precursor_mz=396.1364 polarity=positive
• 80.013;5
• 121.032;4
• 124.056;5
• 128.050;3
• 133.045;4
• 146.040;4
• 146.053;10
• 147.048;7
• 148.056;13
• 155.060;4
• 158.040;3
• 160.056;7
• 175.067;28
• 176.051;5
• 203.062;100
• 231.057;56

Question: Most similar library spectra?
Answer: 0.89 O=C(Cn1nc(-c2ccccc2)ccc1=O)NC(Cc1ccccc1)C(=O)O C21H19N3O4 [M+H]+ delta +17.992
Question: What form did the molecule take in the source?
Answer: [M+H]+
Question: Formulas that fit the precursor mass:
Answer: C21H18FN3O4 (+2.5 ppm), C14H28Cl2FNO6 (+3.4 ppm), C17H17N9OS (+3.7 ppm), C13H23ClFN7O2S (-3.9 ppm), C9H18F5N9OS (+4.1 ppm); 72 CHNOPSFCl formulas within 5 ppm
Question: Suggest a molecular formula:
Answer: C21H18FN3O4
Question: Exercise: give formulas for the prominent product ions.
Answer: 231.057 C12H8FN2O2+; 203.062 C11H8FN2O+; 175.067 C10H8FN2+
Question: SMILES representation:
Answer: O=C(Cn1nc(-c2ccccc2F)ccc1=O)NC(Cc1ccccc1)C(=O)O
Question: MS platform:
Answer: Orbitrap ID-X, MSn scans merged into one pseudo-MS2
Question: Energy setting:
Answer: stepped or merged NCE 15/20/40/60
